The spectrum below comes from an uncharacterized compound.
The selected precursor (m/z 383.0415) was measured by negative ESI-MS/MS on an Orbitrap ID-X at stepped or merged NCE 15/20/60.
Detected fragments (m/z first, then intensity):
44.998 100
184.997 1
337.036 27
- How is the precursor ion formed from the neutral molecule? [M+HCOO]-
- Determine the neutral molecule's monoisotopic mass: 338.0434
- Annotated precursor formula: C17H11ClF3N2O3-
- Peak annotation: 337.036 C16H9ClF3N2O-
- Which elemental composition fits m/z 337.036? C16H9ClF3N2O-
- What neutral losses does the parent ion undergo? CH2O2 (formic acid from the adduct) to 337.036
- MolecularFormula: C16H10ClF3N2O
- Degree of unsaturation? 11
- Functional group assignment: ketone; benzene ring; pyridine; imidazole; trifluoromethyl; aryl chloride
- Assigned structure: O=C(c1nc(Cc2ccc(Cl)cc2)n2ccccc12)C(F)(F)F
